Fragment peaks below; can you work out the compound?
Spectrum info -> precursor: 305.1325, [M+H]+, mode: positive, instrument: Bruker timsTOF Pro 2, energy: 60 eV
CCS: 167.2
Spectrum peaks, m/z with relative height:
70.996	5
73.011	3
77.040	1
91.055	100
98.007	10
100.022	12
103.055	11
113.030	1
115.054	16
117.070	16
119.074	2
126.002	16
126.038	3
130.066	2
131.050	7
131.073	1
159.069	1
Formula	C16H20N2O2S
Smiles	O=C(c1scnc1C)N(C)C(COC)Cc1ccccc1
Name	N-(1-methoxy-3-phenylpropan-2-yl)-N,4-dimethyl-1,3-thiazole-5-carboxamide
